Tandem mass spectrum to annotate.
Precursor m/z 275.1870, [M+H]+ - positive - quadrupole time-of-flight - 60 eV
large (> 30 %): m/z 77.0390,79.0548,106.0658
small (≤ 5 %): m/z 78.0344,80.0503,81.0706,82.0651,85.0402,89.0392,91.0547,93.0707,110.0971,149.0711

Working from [M+H]+: M = 275.1870 - 1.0073 = 274.1797 Da.
8 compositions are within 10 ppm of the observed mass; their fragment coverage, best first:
C15H22N4O +1.3 ppm, 100%
C8H19FN10 +6.9 ppm, 99%
C12H23FN4O2 -2.8 ppm, 73%
C13H27N2O2P -4.7 ppm, 23%
C14H27ClN2O -5.4 ppm, 3%
Best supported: C15H22N4O, mass error +1.3 ppm, RDBE 7.
Peak-by-peak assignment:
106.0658 C7H8N+, loss of C8H15N3O
91.0547 C7H7+, loss of C8H16N4O
79.0548 C6H7+, loss of C9H16N4O
77.0390 C6H5+, loss of C9H18N4O
Substructure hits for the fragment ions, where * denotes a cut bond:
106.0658 *Cc1cccc(C)n1
Annotated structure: 8-amino-N-[(6-methylpyridin-2-yl)methyl]-6-azaspiro[3.4]octane-6-carboxamide (C15H22N4O), C1N(C(=O)NCc2cccc(C)n2)CC(N)C12CCC2
